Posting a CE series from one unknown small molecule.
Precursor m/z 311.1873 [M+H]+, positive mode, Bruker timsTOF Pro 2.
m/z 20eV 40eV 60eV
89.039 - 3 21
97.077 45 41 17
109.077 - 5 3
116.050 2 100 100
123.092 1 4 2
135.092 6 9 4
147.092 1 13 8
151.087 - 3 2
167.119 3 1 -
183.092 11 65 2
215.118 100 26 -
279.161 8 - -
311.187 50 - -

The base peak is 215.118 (C13H15N2O+) when the collision energy is low and 116.050 (C8H6N+) when it is high.
Give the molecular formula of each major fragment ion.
215.118 C13H15N2O+, 183.092 C12H11N2+, 147.092 C9H11N2+, 116.050 C8H6N+, 97.077 C5H9N2+, 89.039 C7H5+
Formula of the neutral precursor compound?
C18H22N4O
Proposed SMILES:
COC1CC(c2nc(C)c(C)[nH]2)N(Cc2ccc(C#N)cc2)C1
Putative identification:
4-{[(2S,4R)-2-(4,5-dimethyl-1H-imidazol-2-yl)-4-methoxypyrrolidin-1-yl]methyl}benzonitrile
